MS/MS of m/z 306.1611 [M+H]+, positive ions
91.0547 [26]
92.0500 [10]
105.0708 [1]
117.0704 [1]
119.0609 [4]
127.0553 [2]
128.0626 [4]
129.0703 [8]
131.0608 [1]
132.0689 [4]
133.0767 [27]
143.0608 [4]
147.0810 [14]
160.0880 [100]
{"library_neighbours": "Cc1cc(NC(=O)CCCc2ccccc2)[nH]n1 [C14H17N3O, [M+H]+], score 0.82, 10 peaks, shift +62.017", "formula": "C19H19N3O", "precursor_ion": "C19H20N3O+", "fragments": "160.0880 C9H10N3+; 147.0810 C10H11O+; 143.0608 C9H7N2+; 129.0703 C10H9+; 128.0626 C10H8+; 92.0500 C6H6N+; 91.0547 C7H7+", "rdbe": "12", "smiles": "c1cccc(-n2cccn2)c1NC(=O)CCCc1ccccc1", "name": "4-phenyl-N-[2-(1H-pyrazol-1-yl)phenyl]butanamide", "instrument": "Bruker timsTOF Pro 2", "collision_energy": "stepped 20/40/60 eV", "ccs": "169.2"}
